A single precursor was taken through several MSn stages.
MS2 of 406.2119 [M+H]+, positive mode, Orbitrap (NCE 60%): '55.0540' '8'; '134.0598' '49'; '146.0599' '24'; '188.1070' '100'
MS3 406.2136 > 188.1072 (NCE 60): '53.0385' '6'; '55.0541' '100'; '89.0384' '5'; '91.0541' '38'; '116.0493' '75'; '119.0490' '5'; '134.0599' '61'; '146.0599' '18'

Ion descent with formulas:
C24H28N3O3+ -(C12H14N2O2)-> C12H14NO+
Which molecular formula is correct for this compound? C24H27N3O3
State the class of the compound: Organic acids and derivatives > Carboxylic acids and derivatives
Give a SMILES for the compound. COc1ccc2[nH]cc(CCNC(=O)C(C(C)C)N3Cc4ccccc4C3=O)c2c1
Which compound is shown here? EiM08-27874
